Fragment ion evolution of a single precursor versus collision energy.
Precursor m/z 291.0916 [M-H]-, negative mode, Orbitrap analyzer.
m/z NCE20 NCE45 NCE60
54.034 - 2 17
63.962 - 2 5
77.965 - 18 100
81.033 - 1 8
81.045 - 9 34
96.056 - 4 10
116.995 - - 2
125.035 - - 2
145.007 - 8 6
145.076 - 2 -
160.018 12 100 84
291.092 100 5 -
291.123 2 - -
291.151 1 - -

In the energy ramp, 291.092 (C13H15N4O2S-) starts as the base peak and 77.965 (NO2S-) ends as it.
Question: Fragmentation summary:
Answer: 160.018 C4H6N3O2S-, 81.045 C4H5N2-, 77.965 NO2S-, 54.034 C3H4N-
Question: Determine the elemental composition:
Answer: C13H16N4O2S
Question: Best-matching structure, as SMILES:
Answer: c1(S(=O)(=O)NC2Cc3ccccc3C2N)ccnn1C
